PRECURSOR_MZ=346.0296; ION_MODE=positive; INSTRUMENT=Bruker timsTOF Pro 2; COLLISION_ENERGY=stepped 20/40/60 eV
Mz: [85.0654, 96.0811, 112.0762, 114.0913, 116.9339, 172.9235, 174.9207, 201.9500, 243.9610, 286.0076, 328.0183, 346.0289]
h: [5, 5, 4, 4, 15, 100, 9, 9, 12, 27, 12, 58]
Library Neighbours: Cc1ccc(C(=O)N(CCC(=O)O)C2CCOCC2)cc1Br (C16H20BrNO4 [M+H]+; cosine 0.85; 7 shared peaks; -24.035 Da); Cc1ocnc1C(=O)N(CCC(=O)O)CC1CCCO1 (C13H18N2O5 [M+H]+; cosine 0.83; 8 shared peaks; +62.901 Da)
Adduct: [M+H]+
Formula: C13H16BrNO5
Fragments: 328.0183 C13H15BrNO4+; 286.0076 C11H13BrNO3+; 243.9610 C8H7BrNO3+; 201.9500 C6H5BrNO2+; 172.9235 C5H2BrO2+; 116.9339 C3H2Br+; 96.0811 C6H10N+; 85.0654 C5H9O+
Smiles: O=C(O)CCN(CC1CCCO1)C(=O)c1ccc(Br)o1
